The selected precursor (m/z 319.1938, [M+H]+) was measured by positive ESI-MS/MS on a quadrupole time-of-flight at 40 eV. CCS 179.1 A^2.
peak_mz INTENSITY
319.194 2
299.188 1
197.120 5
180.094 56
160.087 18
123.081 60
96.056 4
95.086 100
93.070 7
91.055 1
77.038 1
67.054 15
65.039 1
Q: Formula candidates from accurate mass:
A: C16H30O4S (+0.1 ppm), C16H28ClFN2O (-2.8 ppm), C17H23FN4O (+2.9 ppm), C17H31FS2 (+4.4 ppm), C20H22N4 (+6.5 ppm); 18 CHNOPSFCl formulas within 10 ppm
Q: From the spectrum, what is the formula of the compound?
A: C17H23FN4O
Q: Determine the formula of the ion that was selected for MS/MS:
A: C17H24FN4O+
Q: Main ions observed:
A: 180.094 C9H11FN3+; 160.087 C9H10N3+; 123.081 C8H11O+; 95.086 C7H11+; 67.054 C5H7+
Q: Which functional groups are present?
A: amide, pyrrolidine
Q: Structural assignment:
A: O=C(NCC1CC(F)CN1c1cccnn1)C1=CCCCCC1
